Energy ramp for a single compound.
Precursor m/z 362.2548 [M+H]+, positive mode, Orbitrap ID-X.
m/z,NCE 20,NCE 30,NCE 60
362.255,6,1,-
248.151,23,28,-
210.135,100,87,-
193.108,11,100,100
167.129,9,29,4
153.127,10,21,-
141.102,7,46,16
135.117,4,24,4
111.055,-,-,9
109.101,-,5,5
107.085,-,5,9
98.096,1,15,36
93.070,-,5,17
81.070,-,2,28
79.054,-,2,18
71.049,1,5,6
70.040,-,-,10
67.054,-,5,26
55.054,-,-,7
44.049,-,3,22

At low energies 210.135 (C9H16N5O+) dominates the spectrum; 193.108 (C9H13N4O+) does so at high energies.
1. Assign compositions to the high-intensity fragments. 248.151 C12H18N5O+; 210.135 C9H16N5O+; 193.108 C9H13N4O+; 167.129 C8H15N4+; 153.127 C10H17O+; 141.102 C7H13N2O+; 135.117 C10H15+; 98.096 C6H12N+
2. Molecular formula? C19H31N5O2
3. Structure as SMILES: O=C(NC1CCOC2(CCCCC2)C1)N1CCCC(Cn2ccnn2)C1
